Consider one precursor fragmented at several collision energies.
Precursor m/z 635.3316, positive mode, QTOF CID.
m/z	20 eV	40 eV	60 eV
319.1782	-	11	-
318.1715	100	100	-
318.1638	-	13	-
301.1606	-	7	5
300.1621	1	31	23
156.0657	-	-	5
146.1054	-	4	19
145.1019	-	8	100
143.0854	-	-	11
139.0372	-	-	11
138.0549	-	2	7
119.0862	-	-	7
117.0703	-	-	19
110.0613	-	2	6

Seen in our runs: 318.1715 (C18H24NO4+) tops the low-energy scan, 145.1019 (C11H13+) tops the high-energy scan.
Q: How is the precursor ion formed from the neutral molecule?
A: [2M+H]+
Q: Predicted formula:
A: C18H23NO4
Q: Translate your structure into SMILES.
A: CC1(c2ccccc2)CC(NC(=O)C2=CC(O)C(O)C(O)C2)C1
